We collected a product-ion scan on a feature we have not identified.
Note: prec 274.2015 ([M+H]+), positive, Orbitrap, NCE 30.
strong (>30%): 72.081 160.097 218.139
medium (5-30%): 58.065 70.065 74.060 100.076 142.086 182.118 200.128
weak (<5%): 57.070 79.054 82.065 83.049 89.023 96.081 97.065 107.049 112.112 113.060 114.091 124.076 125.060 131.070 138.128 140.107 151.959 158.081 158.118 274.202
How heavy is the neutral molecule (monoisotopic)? 273.1940
Give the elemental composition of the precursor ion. C14H28NO4+
What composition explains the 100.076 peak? C5H10NO+
Neutral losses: C4H8 (butene) to 218.139
Based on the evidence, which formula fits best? C14H27NO4
Resolved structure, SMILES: C1(CCN)CC(CC(=O)OC(C)(C)C)OC(C)(C)O1
